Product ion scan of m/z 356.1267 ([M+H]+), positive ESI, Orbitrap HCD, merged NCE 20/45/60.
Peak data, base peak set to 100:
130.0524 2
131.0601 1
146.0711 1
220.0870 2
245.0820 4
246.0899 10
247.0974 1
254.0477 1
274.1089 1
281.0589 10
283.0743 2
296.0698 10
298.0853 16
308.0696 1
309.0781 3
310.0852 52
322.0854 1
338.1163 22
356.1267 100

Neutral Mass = 355.1200
Precursor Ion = C18H19ClN5O+
Fragments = 338.1163 C18H17ClN5+; 310.0852 C16H13ClN5+; 298.0853 C15H13ClN5+
Neutral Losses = H2O (water) to 338.1163
Formula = C18H18ClN5O
Rdbe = 12
Class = Aniline and substituted anilines
Groups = alcohol, aniline nitrogen, benzene ring, pyridine, pyrimidine, aryl chloride
Smiles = OCCCNc1cc(-c2ccnc(Nc3cccc(Cl)c3)n2)ccn1
